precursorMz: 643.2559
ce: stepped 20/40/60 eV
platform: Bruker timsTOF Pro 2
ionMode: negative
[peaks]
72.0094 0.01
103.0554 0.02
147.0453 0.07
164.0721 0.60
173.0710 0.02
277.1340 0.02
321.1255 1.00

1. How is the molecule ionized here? [2M-H]-
2. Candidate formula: C19H18N2O3
3. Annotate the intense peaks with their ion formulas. 321.1255 C19H17N2O3-, 164.0721 C9H10NO2-, 147.0453 C9H7O2-
4. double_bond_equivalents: 12
5. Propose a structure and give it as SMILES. O=C(Cc1c[nH]c2ccccc12)NC(Cc1ccccc1)C(=O)O
6. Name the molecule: indole-3-acetyl-phenylalanine
